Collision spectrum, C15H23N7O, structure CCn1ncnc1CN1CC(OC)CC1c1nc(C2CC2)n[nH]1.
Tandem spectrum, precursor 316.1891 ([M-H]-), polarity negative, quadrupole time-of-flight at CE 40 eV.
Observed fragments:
abundant (>30%): m/z 121.0639 158.0723 160.0877
less abundant (5-30%): m/z 96.0556 108.0553 133.0517 134.0726 147.0801 173.0826 174.0901 175.0983 185.0823 187.0993 207.1253 282.1470 284.1611 316.1905
low abundance (<5%): m/z 69.0445 82.0397 135.0665
Ion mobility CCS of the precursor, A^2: 188.8
